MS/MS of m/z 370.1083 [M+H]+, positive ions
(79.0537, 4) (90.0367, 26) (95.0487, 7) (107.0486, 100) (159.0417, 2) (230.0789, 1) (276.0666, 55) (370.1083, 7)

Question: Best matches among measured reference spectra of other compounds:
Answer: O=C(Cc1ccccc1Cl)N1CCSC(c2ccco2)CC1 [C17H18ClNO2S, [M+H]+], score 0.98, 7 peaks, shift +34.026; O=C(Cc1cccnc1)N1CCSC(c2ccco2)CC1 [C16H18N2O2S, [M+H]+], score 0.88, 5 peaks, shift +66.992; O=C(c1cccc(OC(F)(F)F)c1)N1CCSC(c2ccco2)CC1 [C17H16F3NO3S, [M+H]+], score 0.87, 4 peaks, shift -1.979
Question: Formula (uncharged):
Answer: C18H18F3NO2S
Question: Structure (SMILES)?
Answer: C(=O)(Cc1ccc(C(F)(F)F)cc1)N1CCSC(c2ccco2)CC1
Question: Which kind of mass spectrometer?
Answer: Orbitrap ID-X
Question: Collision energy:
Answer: NCE 20
